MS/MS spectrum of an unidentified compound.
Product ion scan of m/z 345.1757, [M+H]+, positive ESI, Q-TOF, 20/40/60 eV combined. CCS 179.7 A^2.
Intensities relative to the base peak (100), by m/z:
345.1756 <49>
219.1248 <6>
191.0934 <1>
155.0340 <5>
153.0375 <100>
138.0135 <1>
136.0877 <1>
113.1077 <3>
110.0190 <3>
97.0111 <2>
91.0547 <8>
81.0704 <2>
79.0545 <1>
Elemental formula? C18H24N4OS. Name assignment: 1-(4-ethyl-5-methylthiophene-2-carbonyl)-4-(6-methylpyridazin-3-yl)-1,4-diazepane. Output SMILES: CCc1cc(C(=O)N2CCCN(c3ccc(C)nn3)CC2)sc1C.
